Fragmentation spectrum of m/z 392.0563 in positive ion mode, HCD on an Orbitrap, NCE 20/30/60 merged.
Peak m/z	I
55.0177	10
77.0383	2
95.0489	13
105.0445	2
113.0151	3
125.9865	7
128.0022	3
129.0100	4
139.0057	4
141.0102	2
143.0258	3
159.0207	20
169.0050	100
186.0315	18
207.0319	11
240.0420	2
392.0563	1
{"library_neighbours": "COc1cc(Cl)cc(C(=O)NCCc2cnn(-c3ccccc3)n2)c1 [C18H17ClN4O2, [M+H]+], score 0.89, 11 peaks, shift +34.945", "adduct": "[M+H]+", "formula": "C18H15Cl2N3O3", "precursor_ion": "C18H16Cl2N3O3+", "smiles": "COc1cc(C(=O)NCCc2nc(-c3cccc(Cl)c3)no2)ccc1Cl", "name": "4-chloro-N-{2-[3-(3-chlorophenyl)-1,2,4-oxadiazol-5-yl]ethyl}-3-methoxybenzamide"}
